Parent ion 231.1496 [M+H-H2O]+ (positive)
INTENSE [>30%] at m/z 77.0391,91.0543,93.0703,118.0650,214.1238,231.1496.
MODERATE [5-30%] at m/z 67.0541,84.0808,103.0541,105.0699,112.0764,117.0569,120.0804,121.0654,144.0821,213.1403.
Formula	C14H20N2O2
Precursor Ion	C14H19N2O+
Fragments	214.1238 C14H16NO+; 213.1403 C14H17N2+; 121.0654 C8H9O+; 120.0804 C8H10N+; 118.0650 C8H8N+; 93.0703 C7H9+; 91.0543 C7H7+; 77.0391 C6H5+
Diagnostic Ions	91.0543 = benzyl/tropylium, 77.0391 = phenyl
Smiles	C1(N)CCC(C(=O)NCc2ccccc2CO)C1
Name	3-amino-N-{[2-(hydroxymethyl)phenyl]methyl}cyclopentane-1-carboxamide
Instrument	Bruker timsTOF Pro 2
Collision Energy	stepped 20/40/60 eV
Ccs	151.0
